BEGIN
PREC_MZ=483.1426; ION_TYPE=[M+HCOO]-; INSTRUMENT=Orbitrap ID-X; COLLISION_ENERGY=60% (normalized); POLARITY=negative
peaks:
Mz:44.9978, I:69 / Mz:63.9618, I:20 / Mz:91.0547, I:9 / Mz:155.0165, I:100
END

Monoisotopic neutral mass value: 438.1445. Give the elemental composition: C22H27ClO7. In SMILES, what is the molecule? CCOc1ccc(Cc2cc(C3(OC)OC(CO)C(O)C(O)C3O)ccc2Cl)cc1.
